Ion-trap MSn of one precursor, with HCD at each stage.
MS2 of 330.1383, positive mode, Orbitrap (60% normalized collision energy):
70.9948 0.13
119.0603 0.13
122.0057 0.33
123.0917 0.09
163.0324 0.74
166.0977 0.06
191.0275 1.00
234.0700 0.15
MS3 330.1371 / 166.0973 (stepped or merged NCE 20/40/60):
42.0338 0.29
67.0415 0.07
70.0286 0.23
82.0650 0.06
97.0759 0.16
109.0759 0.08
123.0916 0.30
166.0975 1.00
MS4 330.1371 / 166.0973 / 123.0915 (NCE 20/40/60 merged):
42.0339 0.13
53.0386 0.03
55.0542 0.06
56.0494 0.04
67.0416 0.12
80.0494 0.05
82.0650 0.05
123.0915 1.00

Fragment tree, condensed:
C16H20N5OS+, minus C8H8N2S gives C8H12N3O+, minus CHNO gives C7H11N2+
{"adduct": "[M+H]+", "formula": "C16H19N5OS", "smiles": "c1ccn(-c2nc(C(=O)NCCn3nc(C)cc3C)c(C)s2)c1", "name": "N-[2-(3,5-dimethyl-1H-pyrazol-1-yl)ethyl]-5-methyl-2-(1H-pyrrol-1-yl)-1,3-thiazole-4-carboxamide"}
